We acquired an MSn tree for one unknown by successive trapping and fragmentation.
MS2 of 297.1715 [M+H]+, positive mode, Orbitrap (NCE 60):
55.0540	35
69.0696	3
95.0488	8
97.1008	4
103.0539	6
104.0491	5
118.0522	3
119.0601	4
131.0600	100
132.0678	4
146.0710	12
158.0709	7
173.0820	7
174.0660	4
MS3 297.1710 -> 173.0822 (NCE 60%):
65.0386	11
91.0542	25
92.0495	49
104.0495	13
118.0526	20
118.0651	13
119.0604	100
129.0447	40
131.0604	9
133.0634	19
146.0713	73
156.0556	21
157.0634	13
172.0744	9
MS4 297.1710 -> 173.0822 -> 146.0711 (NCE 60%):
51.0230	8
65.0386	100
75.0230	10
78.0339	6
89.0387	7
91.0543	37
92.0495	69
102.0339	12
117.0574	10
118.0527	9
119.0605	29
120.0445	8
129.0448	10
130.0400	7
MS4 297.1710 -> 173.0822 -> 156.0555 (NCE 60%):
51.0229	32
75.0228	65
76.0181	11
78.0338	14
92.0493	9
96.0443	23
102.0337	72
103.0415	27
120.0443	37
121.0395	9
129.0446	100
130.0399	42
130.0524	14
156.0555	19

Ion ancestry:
C17H21N4O+ -(C8H12O)-> C9H9N4+ -(CHN)-> C8H8N3+
C17H21N4O+ -(C8H12O)-> C9H9N4+ -(H3N)-> C9H6N3+
Formula: C17H20N4O
Smiles: CC1(C)CCCC1c1nc(Cc2ccc3cn[nH]c3c2)no1
